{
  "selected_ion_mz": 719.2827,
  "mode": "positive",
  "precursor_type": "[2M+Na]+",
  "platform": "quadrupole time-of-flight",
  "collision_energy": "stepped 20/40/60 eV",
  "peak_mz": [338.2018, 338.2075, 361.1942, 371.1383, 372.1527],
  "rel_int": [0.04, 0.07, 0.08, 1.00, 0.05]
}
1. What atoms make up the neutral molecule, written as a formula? C18H21FN2O4
